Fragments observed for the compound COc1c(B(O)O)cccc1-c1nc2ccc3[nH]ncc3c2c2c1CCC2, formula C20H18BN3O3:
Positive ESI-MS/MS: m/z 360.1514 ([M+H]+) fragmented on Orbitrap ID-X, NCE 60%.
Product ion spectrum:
282.1027 ... 5 = C19H12N3+; 284.1182 ... 5 = C19H14N3+; 300.1135 ... 100 = C19H14N3O+; 301.1207 ... 29 = C19H15N3O+; 326.1101 ... 93 = C19H13BN3O2+; 327.1177 ... 9 = C19H14BN3O2+; 342.1412 ... 21 = C20H17BN3O2+; 344.1205 ... 41 = C19H15BN3O3+
